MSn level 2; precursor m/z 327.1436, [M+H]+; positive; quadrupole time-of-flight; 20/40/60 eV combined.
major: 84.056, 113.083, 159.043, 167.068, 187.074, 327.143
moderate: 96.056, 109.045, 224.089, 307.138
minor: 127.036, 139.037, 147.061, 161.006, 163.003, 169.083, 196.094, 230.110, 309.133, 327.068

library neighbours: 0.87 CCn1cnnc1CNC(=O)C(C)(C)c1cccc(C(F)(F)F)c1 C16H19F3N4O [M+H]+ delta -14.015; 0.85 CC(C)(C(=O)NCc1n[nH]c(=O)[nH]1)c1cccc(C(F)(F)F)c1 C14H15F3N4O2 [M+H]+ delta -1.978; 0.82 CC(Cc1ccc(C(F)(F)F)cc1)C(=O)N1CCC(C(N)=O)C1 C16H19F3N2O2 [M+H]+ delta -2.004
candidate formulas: C16H22O7 (-0.7 ppm), C15H17F3N4O (+2.7 ppm), C13H23FO8 (-4.2 ppm); 47 CHNOPSFCl formulas within 10 ppm
formula: C15H17F3N4O
precursor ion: C15H18F3N4O+
fragments: 307.138 C15H17F2N4O+; 224.089 C12H12F2NO+; 187.074 C10H10F3+; 113.083 C4H9N4+; 84.056 C3H6N3+
neutral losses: FH (hydrogen fluoride) to 307.138
groups: amide, benzene ring, trifluoromethyl
smiles: Cn1cnnc1CNC(=O)C(C)(C)c1cccc(C(F)(F)F)c1
name: 2-methyl-N-[(4-methyl-4H-1,2,4-triazol-3-yl)methyl]-2-[3-(trifluoromethyl)phenyl]propanamide
